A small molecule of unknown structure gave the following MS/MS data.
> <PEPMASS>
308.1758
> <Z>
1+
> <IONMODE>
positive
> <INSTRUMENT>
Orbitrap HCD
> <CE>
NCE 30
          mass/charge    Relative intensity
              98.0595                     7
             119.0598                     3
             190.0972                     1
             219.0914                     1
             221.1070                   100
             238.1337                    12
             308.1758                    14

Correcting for [M+H]+, the parent compound comes out at 308.1758 - 1.0073 = 307.1685 Da.
The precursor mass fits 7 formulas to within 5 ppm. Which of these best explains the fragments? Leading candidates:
C19H21N3O +0.2 ppm, 100%
C9H19F2N9O +1.5 ppm, 98%
C11H25N5O3S +2.3 ppm, 97%
Formula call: C19H21N3O | +0.2 ppm | RDBE 11
Reading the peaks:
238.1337 C15H16N3+, loss of C4H6O
221.1070 C15H13N2+, loss of C4H9NO
98.0595 C5H8NO+, loss of C14H14N2
With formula C19H21N3O, the structure that explains the spectrum is CC(C)C(=O)NC(Cc1ccccc1)c1nc2ccccc2[nH]1.
Any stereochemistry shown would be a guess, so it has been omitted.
